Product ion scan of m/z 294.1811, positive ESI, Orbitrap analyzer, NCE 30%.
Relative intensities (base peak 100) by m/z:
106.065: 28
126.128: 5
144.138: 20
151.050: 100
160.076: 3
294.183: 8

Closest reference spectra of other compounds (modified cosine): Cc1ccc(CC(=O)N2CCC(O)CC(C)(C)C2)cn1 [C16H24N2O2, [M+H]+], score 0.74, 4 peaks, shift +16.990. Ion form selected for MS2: [M+H]+. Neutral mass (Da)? 293.1739. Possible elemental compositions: C15H23N3O3 (-0.4 ppm), C10H24ClN7O (+2.5 ppm), C9H24N7O2P (+3.1 ppm), C8H20FN9O2 (+4.9 ppm); 7 CHNOPSFCl formulas within 5 ppm. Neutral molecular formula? C15H23N3O3. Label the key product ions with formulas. 151.050 C7H7N2O2+; 144.138 C8H18NO+; 126.128 C8H16N+; 106.065 C7H8N+.
